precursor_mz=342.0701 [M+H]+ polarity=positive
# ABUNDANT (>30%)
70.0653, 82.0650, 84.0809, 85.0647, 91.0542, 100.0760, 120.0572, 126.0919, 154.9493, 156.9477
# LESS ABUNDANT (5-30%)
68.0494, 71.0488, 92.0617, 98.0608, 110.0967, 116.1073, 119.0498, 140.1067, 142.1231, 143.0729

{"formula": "C15H20BrNO3", "fragments": "154.9493 C6H4Br+; 126.0919 C7H12NO+; 120.0572 C8H8O+; 100.0760 C5H10NO+; 91.0542 C7H7+; 85.0647 C5H9O+; 84.0809 C5H10N+; 82.0650 C5H8N+", "diagnostic_ions": "70.0653 = pyrrolinium (proline/pyrrolidine immonium)", "smiles": "COCC1CCN(C(=O)C(C)Oc2cccc(Br)c2)C1", "instrument": "Bruker timsTOF Pro 2", "collision_energy": "60 eV", "ccs": "170.6"}
